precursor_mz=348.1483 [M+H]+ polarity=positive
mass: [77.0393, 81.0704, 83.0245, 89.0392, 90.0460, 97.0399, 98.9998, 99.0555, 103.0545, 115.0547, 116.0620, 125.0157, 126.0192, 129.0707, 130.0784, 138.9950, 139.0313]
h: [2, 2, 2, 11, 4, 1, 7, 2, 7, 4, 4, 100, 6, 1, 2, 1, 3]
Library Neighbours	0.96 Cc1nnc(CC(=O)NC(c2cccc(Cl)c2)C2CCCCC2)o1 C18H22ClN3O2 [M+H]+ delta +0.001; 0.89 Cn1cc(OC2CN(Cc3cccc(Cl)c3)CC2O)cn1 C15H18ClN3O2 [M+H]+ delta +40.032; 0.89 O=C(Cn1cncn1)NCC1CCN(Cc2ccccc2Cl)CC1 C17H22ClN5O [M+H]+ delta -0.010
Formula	C18H22ClN3O2
Precursor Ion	C18H23ClN3O2+
Fragments	125.0157 C7H6Cl+, 116.0620 C9H8+, 115.0547 C9H7+, 103.0545 C8H7+, 89.0392 C7H5+
Diagnostic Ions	125.0157 = chlorobenzyl
Smiles	Cc1nnc(CC(=O)NCC2(c3ccccc3Cl)CCCCC2)o1
Instrument	Bruker timsTOF Pro 2
Collision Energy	60 eV
Ccs	181.8
